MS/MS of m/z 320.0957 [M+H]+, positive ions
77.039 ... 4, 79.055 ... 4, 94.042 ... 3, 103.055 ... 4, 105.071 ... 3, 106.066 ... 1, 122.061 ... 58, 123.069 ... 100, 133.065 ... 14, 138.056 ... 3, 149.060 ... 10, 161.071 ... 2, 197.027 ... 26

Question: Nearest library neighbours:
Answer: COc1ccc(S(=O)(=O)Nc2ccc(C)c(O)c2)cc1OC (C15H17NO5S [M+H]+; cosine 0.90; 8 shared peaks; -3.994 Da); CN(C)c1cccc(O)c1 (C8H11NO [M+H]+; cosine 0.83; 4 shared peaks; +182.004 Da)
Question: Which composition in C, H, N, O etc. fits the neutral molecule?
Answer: C16H17NO4S
Question: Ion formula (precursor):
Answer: C16H18NO4S+
Question: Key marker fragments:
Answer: 77.039 = phenyl
Question: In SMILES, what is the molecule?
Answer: CC1Cc2cc(S(=O)(=O)N(C)c3cccc(O)c3)ccc2O1
Question: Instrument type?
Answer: Bruker timsTOF Pro 2
Question: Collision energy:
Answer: 20/40/60 eV combined
